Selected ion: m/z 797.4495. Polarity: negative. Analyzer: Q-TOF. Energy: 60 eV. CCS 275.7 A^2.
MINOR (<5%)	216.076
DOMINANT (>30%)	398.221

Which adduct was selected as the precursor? [2M-H]-
Monoisotopic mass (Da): 399.2270
Chemical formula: C21H29N5O3
